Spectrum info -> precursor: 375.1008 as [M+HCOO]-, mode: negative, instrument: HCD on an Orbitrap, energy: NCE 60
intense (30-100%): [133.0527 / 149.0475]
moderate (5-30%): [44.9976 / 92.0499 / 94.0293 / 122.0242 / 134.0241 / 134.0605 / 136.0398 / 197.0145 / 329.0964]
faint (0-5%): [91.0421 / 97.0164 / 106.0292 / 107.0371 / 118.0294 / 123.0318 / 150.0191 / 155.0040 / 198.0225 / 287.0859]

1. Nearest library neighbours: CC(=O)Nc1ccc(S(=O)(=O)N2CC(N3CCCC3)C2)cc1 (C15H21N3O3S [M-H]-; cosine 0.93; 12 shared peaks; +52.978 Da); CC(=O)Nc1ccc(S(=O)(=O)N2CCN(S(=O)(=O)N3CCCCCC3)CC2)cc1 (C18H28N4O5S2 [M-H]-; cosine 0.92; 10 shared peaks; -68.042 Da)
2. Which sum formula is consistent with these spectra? C17H18N2O3S
3. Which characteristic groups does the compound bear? amide; sulfonamide; benzene ring
4. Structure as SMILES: CC(=O)Nc1ccc(S(=O)(=O)N2CCc3ccccc3C2)cc1
